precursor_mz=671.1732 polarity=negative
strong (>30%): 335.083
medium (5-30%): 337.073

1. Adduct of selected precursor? [2M-H]-
2. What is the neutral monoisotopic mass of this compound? 336.0892
3. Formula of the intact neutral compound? C14H16N4O4S
4. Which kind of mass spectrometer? Bruker timsTOF Pro 2
5. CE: 20 eV
6. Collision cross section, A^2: 233.9
